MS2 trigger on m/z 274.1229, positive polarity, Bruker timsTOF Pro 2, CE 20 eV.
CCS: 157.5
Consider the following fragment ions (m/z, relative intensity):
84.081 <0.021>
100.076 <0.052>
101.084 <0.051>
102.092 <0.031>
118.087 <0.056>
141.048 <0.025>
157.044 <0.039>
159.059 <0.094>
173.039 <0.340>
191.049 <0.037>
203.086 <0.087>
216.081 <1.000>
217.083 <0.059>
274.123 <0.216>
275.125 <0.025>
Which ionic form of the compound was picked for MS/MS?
[M+H]+
What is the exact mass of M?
273.1147
Deduce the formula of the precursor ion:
C11H20N3O3S+
Fragmentation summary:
216.081 C8H14N3O2S+; 173.039 C6H9N2O2S+; 100.076 C5H10NO+
Deduce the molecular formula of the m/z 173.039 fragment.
C6H9N2O2S+
What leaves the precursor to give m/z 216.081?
C3H6O
Determine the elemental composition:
C11H19N3O3S
How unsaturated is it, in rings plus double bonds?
4
Structural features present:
alcohol, sulfonamide, imidazole
Structure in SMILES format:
O=S(=O)(c1c[nH]c(C(C)C)n1)N(CCO)C1CC1
